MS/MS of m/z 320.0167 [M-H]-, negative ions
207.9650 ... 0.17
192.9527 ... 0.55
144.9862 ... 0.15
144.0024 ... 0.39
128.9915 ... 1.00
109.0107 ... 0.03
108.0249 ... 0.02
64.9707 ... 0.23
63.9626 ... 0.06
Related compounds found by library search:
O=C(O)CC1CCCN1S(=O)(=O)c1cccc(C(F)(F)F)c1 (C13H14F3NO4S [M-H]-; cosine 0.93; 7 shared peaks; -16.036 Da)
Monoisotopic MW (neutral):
321.0238
Elemental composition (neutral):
C12H13ClFNO4S
Q: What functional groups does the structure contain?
carboxylic acid, sulfonamide, benzene ring, piperidine, aryl fluoride, aryl chloride
Write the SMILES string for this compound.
O=C(O)C1CCCN(S(=O)(=O)c2cc(F)cc(Cl)c2)C1
Instrument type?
Bruker timsTOF Pro 2
Energy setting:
60 eV
CCS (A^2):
175.1
